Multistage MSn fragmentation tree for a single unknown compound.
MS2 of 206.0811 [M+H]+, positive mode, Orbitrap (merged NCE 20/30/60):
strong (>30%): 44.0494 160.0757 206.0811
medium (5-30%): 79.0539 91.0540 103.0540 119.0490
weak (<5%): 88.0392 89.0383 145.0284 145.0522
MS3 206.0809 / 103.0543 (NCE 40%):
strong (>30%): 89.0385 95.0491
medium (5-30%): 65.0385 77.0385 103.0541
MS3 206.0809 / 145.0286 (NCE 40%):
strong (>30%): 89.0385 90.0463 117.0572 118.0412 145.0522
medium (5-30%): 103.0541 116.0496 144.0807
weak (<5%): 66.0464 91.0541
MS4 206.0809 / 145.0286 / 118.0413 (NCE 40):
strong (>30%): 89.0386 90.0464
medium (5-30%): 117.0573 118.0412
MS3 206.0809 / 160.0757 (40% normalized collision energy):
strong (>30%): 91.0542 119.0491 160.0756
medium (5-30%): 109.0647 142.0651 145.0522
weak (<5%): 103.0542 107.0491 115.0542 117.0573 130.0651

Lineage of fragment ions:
C11H12NO3+, minus C3H5NO3 gives C8H7+
C11H12NO3+, minus C2H7NO gives C9H5O2+
C11H12NO3+, minus CH2O2 gives C10H10NO+
formula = C11H11NO3
smiles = CN1CC(C(=O)O)c2ccccc2C1=O
